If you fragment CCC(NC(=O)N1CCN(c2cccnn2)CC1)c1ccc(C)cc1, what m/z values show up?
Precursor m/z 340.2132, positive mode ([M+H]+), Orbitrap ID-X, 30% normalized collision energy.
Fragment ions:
105.0697 [668]  122.0710 [96]  133.1011 [680]  137.1074 [110]  143.1542 [691]  147.0804 [398]  149.1072 [118]  165.1137 [999]  191.0928 [144]  208.1196 [224]
